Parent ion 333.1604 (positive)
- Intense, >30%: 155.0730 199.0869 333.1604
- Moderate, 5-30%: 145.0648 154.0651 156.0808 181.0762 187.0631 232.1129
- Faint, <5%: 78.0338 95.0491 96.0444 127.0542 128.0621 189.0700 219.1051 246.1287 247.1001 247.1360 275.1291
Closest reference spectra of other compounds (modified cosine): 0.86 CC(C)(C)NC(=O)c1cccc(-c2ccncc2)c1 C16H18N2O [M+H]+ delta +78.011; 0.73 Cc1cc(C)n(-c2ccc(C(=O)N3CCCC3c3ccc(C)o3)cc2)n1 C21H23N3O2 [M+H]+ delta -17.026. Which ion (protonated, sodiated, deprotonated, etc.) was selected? [M+H]+. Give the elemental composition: C21H20N2O2. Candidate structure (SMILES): COc1cccc(C(C)NC(=O)c2ccc(-c3ccncc3)cc2)c1. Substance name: ROCK inhibitor-2. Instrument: Orbitrap ID-X, MSn scans merged into one pseudo-MS2. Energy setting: merged NCE 20/40/60.
